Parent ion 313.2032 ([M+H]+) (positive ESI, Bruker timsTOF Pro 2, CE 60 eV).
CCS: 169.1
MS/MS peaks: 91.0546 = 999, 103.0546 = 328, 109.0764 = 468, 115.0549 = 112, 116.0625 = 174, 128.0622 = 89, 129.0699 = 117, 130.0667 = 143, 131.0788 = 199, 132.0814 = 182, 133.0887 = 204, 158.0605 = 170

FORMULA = C18H24N4O
SMILES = CN(CC1(c2ccccc2)CC1)C(=O)NCCc1ccnn1C
